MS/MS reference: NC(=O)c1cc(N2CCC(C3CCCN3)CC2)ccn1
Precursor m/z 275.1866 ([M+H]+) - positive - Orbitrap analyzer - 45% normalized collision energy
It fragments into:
- LARGE [30-100%]: 230.1654,70.0651,136.1121
- MEDIUM [5-30%]: 275.1871,248.1760,202.1340,122.0713,161.1073,133.0761
- SMALL [0-5%]: 138.1278,107.0604,67.0542,174.1027,95.0604,258.1603,213.1388,187.1232,134.0713,108.0809,188.1183
